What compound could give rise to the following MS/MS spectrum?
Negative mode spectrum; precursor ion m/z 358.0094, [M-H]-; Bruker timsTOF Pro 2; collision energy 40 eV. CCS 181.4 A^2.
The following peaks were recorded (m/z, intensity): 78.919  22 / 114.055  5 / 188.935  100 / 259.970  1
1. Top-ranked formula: C14H15BrFNO4
2. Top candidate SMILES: OC(=O)C1CCN(C(=O)C(C)Oc2ccc(F)cc2Br)C1
